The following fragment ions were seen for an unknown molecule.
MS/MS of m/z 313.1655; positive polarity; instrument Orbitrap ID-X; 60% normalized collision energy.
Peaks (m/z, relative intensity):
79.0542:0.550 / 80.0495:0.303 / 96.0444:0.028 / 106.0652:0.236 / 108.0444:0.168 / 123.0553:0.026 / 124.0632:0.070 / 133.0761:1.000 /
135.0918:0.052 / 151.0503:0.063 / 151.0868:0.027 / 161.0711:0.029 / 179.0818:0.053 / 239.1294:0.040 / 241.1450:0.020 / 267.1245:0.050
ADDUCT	[M+H]+
NEUTRAL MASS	312.1586
PRECURSOR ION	C17H21N4O2+
FRAGMENTS	179.0818 C9H11N2O2+; 151.0503 C7H7N2O2+; 135.0918 C8H11N2+; 133.0761 C8H9N2+; 124.0632 C6H8N2O+; 108.0444 C6H6NO+; 106.0652 C7H8N+; 80.0495 C5H6N+
FORMULA	C17H20N4O2
RDBE	10
GROUPS	amide, pyridine, pyrimidine
SMILES	c1c(CNC(=O)c2ncnc3c2CCCC3)ccnc1OCC
